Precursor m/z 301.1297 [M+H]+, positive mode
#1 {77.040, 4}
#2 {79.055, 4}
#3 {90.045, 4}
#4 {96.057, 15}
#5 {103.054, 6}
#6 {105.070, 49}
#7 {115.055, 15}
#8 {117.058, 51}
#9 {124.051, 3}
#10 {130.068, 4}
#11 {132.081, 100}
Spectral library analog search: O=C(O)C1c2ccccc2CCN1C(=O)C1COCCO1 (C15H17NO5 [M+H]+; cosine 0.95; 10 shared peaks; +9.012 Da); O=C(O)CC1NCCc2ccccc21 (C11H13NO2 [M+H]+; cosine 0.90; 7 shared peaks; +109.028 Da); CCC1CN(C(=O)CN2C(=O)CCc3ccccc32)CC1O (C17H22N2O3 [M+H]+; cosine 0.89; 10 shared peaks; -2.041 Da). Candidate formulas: C15H16N4O3 (+0.6 ppm), C12H22F2O4S (+5.8 ppm), C7H21ClN8OS (-7.8 ppm); 37 CHNOPSFCl formulas within 10 ppm. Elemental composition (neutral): C15H16N4O3. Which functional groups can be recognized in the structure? carboxylic acid, amide, benzene ring. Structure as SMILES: Cc1n[nH]c(CC(=O)N2CCc3ccccc3C2C(=O)O)n1. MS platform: Bruker timsTOF Pro 2. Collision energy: 60 eV. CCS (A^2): 172.1.
